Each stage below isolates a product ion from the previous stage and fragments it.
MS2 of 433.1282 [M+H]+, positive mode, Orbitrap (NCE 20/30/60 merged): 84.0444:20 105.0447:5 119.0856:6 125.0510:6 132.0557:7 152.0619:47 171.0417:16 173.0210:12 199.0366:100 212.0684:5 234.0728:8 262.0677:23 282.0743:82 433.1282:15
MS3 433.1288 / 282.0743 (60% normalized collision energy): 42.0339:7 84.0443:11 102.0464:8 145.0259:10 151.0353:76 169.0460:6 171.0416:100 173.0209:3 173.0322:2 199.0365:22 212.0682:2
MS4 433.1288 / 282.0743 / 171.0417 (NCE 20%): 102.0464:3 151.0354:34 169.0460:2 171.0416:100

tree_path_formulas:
C21H17F4N4O2+, minus C7H6FN3 gives C14H11F3NO2+, minus C5H5NO2 gives C9H6F3+
1. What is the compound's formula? C21H16F4N4O2
2. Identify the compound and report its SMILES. CC1=C(C(=O)Nc2cc3cn[nH]c3cc2F)C(c2ccc(C(F)(F)F)cc2)CC(=O)N1
